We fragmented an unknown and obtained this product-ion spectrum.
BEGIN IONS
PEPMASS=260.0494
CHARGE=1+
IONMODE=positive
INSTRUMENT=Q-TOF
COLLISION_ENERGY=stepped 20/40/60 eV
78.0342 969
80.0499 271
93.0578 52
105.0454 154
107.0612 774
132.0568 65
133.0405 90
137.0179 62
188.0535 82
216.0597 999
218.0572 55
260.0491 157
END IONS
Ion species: [M+H]+
Which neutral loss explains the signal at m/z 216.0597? CO2
Molecular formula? C12H9N3O2S
Proposed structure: n1c(-c2cccs2)oc(=O)n1Cc1ccccn1
